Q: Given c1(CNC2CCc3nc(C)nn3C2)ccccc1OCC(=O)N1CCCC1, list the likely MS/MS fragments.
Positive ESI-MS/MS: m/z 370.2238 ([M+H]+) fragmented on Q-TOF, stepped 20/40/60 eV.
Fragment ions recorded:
mass | 70.0669 | 84.0821 | 91.0555 | 93.0709 | 112.0767 | 121.0657 | 190.1237 | 218.1185 | 370.2243
Height | 3 | 23 | 24 | 4 | 13 | 40 | 32 | 53 | 100
CCS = 184.8
